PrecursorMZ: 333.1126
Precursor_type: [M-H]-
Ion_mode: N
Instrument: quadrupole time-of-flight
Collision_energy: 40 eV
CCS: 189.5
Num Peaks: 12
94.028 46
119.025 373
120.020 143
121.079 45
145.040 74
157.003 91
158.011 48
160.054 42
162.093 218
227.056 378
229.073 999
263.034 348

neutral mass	334.1197
formula	C16H19ClN4O2
groups	pyridine; aryl chloride
smiles	Cn1ncc(NCc2ccc(OC3CCCC3)nc2)c(Cl)c1=O
name	4-chloro-5-({[6-(cyclopentyloxy)pyridin-3-yl]methyl}amino)-2-methyl-2,3-dihydropyridazin-3-one
